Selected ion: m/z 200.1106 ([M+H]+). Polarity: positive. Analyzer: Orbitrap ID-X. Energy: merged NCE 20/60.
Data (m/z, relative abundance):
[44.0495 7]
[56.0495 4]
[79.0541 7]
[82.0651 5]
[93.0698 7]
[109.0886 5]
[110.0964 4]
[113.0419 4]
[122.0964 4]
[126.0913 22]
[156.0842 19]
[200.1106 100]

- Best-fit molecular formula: C10H17NOS
- Deduced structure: CC1OC2(CS1)CN1CCC2CC1
- Which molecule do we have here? Cevimeline
